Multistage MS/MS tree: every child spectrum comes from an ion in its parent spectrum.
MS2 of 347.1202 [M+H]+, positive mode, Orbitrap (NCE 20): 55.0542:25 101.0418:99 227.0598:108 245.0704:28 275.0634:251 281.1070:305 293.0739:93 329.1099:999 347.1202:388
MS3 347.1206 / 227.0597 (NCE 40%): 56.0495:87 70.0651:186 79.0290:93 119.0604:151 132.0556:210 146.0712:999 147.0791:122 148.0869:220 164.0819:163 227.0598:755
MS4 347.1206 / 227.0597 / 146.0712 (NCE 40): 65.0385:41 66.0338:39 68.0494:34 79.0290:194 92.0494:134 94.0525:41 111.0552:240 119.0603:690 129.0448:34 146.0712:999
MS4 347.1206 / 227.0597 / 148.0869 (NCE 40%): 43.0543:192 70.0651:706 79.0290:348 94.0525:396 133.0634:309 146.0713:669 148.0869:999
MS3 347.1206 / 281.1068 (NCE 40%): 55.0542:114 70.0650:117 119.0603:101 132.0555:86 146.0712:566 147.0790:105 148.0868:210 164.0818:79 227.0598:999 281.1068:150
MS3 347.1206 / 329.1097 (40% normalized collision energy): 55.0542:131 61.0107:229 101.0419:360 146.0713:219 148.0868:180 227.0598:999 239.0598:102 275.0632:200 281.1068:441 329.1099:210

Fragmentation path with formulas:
C13H23N4O3S2+, minus C5H12OS gives C8H11N4O2S+, minus H3NO2S gives C8H8N3+
C13H23N4O3S2+, minus C5H12OS gives C8H11N4O2S+, minus HNO2S gives C8H10N3+
C13H23N4O3S2+, minus CH6OS gives C12H17N4O2S+
C13H23N4O3S2+, minus H2O gives C13H21N4O2S2+
- Which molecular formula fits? C13H22N4O3S2
- SMILES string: CSCC(C)(O)CNc1ccc(S(=O)(=O)NCC2CC2)nn1
